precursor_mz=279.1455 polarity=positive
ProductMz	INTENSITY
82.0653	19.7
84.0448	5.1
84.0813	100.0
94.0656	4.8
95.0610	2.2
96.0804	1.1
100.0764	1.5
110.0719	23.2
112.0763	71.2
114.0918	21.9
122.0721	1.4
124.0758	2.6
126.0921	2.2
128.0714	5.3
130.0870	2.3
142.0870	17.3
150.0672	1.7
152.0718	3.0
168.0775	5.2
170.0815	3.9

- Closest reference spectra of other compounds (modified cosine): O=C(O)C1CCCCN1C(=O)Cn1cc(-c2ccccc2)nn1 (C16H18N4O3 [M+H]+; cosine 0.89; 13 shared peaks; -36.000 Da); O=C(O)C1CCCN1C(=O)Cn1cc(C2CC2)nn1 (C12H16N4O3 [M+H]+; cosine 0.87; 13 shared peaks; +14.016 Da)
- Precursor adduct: [M+H]+
- Suggest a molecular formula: C13H18N4O3
- Identify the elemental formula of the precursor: C13H19N4O3+
- Fragment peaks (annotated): 112.0763 C6H10NO+; 110.0719 C5H8N3+; 84.0813 C5H10N+
- Translate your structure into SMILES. O=C(O)C1CCCCN1C(=O)Cn1cc(C2CC2)nn1
- MS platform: Bruker timsTOF Pro 2
- Energy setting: 40 eV
- CCS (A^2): 167.6
